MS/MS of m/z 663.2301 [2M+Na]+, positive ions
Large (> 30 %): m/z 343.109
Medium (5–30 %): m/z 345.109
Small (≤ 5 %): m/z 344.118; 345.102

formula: C16H20N2O3S
smiles: c1cc(S(=O)(=O)NCC)cc2c1CCN2C(=O)C1=CCCC1
name: 1-(cyclopent-1-ene-1-carbonyl)-N-ethyl-2,3-dihydro-1H-indole-6-sulfonamide
instrument: Bruker timsTOF Pro 2
collision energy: 60 eV
ccs: 249.5
